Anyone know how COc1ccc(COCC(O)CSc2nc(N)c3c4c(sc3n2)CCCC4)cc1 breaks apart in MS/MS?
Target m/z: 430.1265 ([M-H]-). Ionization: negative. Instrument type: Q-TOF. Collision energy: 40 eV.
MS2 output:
[107.0502,24] = C7H7O-,[150.0386,507],[176.0413,400] = C9H8N2S-,[177.0490,437],[202.0437,173] = C10H8N3S-,[204.0610,90] = C10H10N3S-,[217.0711,21],[220.0550,949],[222.0141,53],[235.0251,307],[236.0330,1000] = C10H10N3S2-,[246.0162,80] = C11H8N3S2-,[250.0481,682] = C11H12N3S2-,[274.0473,210] = C13H12N3S2-,[276.0645,145] = C13H14N3S2-,[412.1181,331] = C21H22N3O2S2-
Collision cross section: 200.9
